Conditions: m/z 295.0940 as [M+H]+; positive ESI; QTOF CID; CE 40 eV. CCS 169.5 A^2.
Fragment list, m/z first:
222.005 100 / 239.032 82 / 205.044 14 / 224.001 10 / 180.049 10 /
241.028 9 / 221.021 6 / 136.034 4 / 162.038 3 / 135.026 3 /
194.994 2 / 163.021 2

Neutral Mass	294.0861
Precursor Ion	C14H19N2OS2+
Fragments	239.032 C10H11N2OS2+; 222.005 C10H8NOS2+; 221.021 C10H9N2S2+; 205.044 C10H9N2OS+
Neutral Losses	C4H8 (butene) to 239.032
Formula	C14H18N2OS2
Rdbe	7
Groups	thioether; thiophene; pyrimidine
Smiles	s1c2c(c3c(=O)[nH]c(SCC(C)C)nc13)CCCC2
Name	5-[(2-methylpropyl)sulfanyl]-8-thia-4,6-diazatricyclo[7.4.0.0,2,7]trideca-1(9),2(7),5-trien-3-one
